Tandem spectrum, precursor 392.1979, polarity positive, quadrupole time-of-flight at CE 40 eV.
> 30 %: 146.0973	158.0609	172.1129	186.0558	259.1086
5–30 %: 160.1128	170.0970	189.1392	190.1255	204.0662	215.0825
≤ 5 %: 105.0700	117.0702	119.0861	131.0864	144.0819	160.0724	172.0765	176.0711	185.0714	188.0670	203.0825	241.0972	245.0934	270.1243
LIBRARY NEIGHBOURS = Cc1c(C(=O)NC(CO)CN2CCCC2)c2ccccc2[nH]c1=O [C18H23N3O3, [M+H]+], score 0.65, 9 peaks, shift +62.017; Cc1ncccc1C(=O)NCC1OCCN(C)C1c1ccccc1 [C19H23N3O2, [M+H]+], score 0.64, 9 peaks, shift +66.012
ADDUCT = [M+H]+
NEUTRAL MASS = 391.1896
CANDIDATE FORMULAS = C23H25N3O3 (+2.6 ppm), C10H30ClN9O3S (+6.5 ppm), C15H32F3N3OS2 (-8.3 ppm), C16H30N3O6P (+8.7 ppm), C15H32ClF2N3O2S (+8.8 ppm); 78 CHNOPSFCl formulas within 10 ppm
FORMULA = C23H25N3O3
FRAGMENTS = 259.1086 C14H15N2O3+; 215.0825 C12H11N2O2+; 186.0558 C11H8NO2+; 172.1129 C12H14N+; 170.0970 C12H12N+; 160.1128 C11H14N+; 158.0609 C10H8NO+; 146.0973 C10H12N+
GROUPS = amide, alcohol, methoxy, tertiary amine, benzene ring, pyridine
SMILES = COc1ccc2nc(C(=O)NCC(O)CN3CCc4ccccc4C3)ccc2c1
